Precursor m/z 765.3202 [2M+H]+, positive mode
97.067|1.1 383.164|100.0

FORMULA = C18H26N2O5S
PRECURSOR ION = C36H53N4O10S2+
FRAGMENTS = 383.164 C18H27N2O5S+
RDBE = 7
GROUPS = amide; sulfonamide; benzene ring; morpholine
SMILES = CCNS(=O)(=O)c1ccc(C)c(C(=O)N2CCOC3(CCCOC3)C2)c1
INSTRUMENT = Bruker timsTOF Pro 2
COLLISION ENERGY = 20 eV
CCS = 253.5
